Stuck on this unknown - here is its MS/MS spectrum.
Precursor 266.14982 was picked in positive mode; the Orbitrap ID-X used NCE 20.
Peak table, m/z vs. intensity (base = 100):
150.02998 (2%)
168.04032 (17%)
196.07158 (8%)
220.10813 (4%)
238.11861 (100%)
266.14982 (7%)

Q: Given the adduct [M+H]+, what is the neutral mass? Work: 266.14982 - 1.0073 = 265.1425 Da.
At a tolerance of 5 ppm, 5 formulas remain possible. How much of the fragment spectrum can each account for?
C13H19N3O3 -0.4 ppm, 100%
C11H21F2N3S +0.4 ppm, 95%
C8H20ClN7O +2.9 ppm, 5%
m/z 150.02998: C6H4N3O2+ (C13H19N3O3); unassigned (C11H21F2N3S).
C13H19N3O3 is favoured by the fragmentation data (-0.4 ppm; RDBE 6).
Top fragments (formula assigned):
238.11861 C11H16N3O3+, loss of ethylene (C2H4)
220.10813 C11H14N3O2+, loss of ethanol (C2H6O)
196.07158 C8H10N3O3+, loss of C5H10
168.04032 C6H6N3O3+, loss of C7H14
Give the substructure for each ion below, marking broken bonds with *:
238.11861 *OC(=O)c1[nH]nc(NC(=O)C(C)C2CC2)c1C
220.10813 *C(=O)c1[nH]nc(NC(=O)C(C)C2CC2)c1C
196.07158 *C(=O)Nc1n[nH]c(C(=O)OCC)c1C
168.04032 *OC(=O)c1[nH]nc(NC(*)=O)c1C
Answer: C13H19N3O3, CCOC(=O)c1[nH]nc(NC(=O)C(C)C2CC2)c1C
